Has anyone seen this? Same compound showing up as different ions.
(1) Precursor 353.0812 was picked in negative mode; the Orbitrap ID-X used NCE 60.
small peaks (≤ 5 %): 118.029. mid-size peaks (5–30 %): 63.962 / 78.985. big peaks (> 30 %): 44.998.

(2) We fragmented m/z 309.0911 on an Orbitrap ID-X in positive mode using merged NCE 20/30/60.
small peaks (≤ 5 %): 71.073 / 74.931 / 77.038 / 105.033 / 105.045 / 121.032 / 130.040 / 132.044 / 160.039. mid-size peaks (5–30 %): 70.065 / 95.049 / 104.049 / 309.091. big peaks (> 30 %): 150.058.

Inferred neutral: 308.0830 from 353.0812 as [M+HCOO]-, 308.0838 from 309.0911 as [M+H]+
Formula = C14H16N2O4S
Fragments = from the [M+HCOO]- precursor, 78.985 CH3O2S-; 63.962 O2S-
Smiles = CS(=O)(=O)C1CCN(C(=O)Cc2noc3ccccc23)C1
